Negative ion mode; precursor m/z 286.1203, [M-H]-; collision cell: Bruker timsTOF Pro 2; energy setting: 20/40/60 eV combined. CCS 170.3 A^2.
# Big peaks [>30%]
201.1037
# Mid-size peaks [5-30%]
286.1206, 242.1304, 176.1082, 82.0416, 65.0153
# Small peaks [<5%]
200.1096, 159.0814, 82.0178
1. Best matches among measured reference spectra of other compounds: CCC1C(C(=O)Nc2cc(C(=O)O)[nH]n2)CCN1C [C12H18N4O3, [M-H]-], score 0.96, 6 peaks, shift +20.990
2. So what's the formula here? C15H17N3O3
3. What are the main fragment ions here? 242.1304 C14H16N3O-, 176.1082 C11H14NO-, 82.0416 C3H4N3-, 65.0153 C3HN2-
4. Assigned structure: Cc1ccccc1C(C)CC(=O)Nc1cc(C(=O)O)n[nH]1
